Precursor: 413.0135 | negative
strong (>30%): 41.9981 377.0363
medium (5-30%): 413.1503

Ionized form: [M+Cl]-. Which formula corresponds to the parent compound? C14H15BrN6O2. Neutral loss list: ClH (hydrogen chloride) to 377.0363. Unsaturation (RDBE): 10. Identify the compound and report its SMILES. CC(C)C(Oc1ccc(Br)cc1)c1noc(Cn2cnnn2)n1. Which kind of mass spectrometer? Orbitrap ID-X. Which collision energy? NCE 20%.
